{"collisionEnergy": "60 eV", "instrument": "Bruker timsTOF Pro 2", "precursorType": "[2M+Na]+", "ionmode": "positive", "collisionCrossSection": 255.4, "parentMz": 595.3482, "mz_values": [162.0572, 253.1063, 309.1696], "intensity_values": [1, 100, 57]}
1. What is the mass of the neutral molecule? 286.1794
2. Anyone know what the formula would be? C16H22N4O
3. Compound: 1-tert-butyl-N-ethyl-N-(2-methylphenyl)-1H-1,2,4-triazole-3-carboxamide
4. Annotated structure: CCN(C(=O)c1ncn(C(C)(C)C)n1)c1ccccc1C
